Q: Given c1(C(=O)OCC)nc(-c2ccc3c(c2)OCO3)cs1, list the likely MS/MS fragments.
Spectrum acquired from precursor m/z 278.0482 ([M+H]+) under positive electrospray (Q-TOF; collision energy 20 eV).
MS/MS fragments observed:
174.002	16	C9H4NOS+
204.012	8	C10H6NO2S+
232.007	100	C11H6NO3S+
250.018	32	C11H8NO4S+
278.049	42	C13H12NO4S+
